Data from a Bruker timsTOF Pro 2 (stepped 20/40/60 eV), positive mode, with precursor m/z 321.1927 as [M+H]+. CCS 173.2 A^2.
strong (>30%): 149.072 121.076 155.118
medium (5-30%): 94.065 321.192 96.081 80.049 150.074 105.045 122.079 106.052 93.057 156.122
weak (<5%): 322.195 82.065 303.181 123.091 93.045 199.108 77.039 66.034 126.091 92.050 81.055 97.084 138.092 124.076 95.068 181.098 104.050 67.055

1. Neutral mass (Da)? 320.1848
2. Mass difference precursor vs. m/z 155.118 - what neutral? C8H10N2O2
3. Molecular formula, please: C16H24N4O3
4. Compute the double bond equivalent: 7
5. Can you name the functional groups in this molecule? amide, alcohol, piperidine, pyrazole
6. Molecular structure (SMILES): CNC(=O)CC1(O)CCCN(C(=O)c2cnn(C)c2C2CC2)C1
7. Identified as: 2-[1-(5-cyclopropyl-1-methyl-1H-pyrazole-4-carbonyl)-3-hydroxypiperidin-3-yl]-N-methylacetamide
